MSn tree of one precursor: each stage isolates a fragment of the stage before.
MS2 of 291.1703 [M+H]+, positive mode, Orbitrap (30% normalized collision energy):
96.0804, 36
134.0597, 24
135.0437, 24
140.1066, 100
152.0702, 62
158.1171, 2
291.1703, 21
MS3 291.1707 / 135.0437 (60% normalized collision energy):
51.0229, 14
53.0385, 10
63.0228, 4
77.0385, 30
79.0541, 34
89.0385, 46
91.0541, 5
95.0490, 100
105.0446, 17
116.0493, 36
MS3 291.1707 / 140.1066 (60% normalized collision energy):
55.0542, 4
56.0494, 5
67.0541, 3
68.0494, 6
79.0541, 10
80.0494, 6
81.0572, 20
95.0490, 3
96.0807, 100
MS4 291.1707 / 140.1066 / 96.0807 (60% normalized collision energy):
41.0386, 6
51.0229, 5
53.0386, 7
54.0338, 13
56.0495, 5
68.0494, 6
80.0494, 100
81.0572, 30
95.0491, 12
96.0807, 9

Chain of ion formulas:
C16H23N2O3+, minus C8H16N2O gives C8H7O2+
C16H23N2O3+, minus C8H9NO2 gives C8H14NO+, minus C2H4O gives C6H10N+
Formula: C16H22N2O3
Smiles: O=C(CCC1CCCNC1)NCc1ccccc1C(=O)O
